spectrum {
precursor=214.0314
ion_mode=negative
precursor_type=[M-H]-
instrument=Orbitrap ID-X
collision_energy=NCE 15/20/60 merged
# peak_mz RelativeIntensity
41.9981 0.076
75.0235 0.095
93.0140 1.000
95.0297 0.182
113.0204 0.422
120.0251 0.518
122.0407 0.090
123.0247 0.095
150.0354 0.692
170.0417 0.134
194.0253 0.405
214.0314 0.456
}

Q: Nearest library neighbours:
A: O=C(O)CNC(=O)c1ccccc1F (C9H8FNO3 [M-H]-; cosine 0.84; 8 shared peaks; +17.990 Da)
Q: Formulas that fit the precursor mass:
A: C6H14ClNO3S (+1.8 ppm), C6H12Cl2FN3 (-2.6 ppm), C9H7F2NO3 (-3.4 ppm); 8 CHNOPSFCl formulas within 5 ppm
Q: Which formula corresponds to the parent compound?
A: C9H7F2NO3
Q: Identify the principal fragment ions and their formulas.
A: 194.0253 C9H5FNO3-; 150.0354 C8H5FNO-; 120.0251 C7H3FN-; 113.0204 C6H3F2-; 93.0140 C6H2F-
Q: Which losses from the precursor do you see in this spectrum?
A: FH (hydrogen fluoride) to 194.0253
Q: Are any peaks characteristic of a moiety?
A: 41.9981 = cyanate
Q: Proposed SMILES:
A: O=C(O)CNC(=O)c1ccc(F)cc1F
